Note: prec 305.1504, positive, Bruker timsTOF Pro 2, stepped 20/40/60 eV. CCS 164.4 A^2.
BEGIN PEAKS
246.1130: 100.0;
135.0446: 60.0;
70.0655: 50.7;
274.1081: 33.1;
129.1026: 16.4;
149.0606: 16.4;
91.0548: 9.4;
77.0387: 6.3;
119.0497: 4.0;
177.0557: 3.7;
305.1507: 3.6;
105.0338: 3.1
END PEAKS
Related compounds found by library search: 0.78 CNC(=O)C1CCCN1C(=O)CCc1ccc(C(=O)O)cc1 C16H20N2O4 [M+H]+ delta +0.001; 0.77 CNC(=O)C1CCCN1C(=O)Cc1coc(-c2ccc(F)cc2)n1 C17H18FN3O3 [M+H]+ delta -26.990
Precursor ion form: [M+H]+
Give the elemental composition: C16H20N2O4
Losses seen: CH5N (methylamine) to 274.1081
Hallmark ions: 91.0548 = benzyl/tropylium; 77.0387 = phenyl; 70.0655 = pyrrolinium (proline/pyrrolidine immonium)
Which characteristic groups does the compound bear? amide, benzene ring, pyrrolidine
Which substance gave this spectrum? 1-[3-(1,3-dioxaindan-4-yl)propanoyl]-N-methylpyrrolidine-2-carboxamide
Proposed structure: CNC(=O)C1CCCN1C(=O)CCc1cccc2c1OCO2
